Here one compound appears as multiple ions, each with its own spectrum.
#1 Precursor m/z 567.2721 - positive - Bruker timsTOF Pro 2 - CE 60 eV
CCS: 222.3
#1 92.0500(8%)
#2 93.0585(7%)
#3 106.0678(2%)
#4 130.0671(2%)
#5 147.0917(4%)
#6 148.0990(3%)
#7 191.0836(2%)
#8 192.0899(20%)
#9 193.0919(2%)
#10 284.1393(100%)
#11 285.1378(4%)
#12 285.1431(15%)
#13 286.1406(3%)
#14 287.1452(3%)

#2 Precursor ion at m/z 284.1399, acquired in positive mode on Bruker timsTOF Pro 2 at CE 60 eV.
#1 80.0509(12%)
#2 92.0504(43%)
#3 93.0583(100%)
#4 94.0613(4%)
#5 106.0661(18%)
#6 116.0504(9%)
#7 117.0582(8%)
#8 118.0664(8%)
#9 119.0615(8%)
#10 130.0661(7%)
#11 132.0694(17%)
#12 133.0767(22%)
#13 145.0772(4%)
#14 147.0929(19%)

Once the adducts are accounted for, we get 283.1324 from 567.2721 as [2M+H]+; 283.1326 from 284.1399 as [M+H]+.
{"formula": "C16H17N3O2", "fragments": "from the [M+H]+ precursor, 147.0929 C9H11N2+, 133.0767 C8H9N2+, 106.0661 C7H8N+, 93.0583 C6H7N+, 92.0504 C6H6N+", "smiles": "Cc1ccc(NCc2cccnc2)cc1N1CCOC1=O"}
